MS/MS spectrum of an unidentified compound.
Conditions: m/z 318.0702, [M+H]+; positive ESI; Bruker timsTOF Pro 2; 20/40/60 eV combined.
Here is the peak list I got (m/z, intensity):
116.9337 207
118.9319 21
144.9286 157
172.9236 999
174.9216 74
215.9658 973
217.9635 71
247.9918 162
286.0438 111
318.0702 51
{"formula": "C13H20BrNO3", "smiles": "CCC(CC)N(CCOC)C(=O)c1coc(Br)c1", "name": "5-bromo-N-(2-methoxyethyl)-N-(pentan-3-yl)furan-3-carboxamide"}
